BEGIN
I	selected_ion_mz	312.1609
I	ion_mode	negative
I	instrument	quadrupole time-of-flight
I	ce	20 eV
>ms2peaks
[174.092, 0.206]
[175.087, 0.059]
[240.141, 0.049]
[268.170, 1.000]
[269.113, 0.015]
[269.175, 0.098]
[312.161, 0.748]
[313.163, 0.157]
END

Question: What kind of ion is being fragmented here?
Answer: [M-H]-
Question: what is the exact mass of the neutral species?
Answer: 313.1678
Question: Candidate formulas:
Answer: C19H23NO3 (+1.2 ppm), C13H24N5O2P (+4.5 ppm), C9H24FN7O2S (-4.6 ppm), C15H19N7O (+9.8 ppm); 27 CHNOPSFCl formulas within 10 ppm
Question: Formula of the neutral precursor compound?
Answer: C19H23NO3
Question: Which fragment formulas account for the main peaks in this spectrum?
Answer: 268.170 C18H22NO-, 240.141 C16H18NO-, 174.092 C11H12NO-
Question: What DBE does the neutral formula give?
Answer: 9
Question: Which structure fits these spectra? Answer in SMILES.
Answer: O=C(O)C1CN(C(=O)c2ccc(C3CCC3)cc2)CC1C1CC1
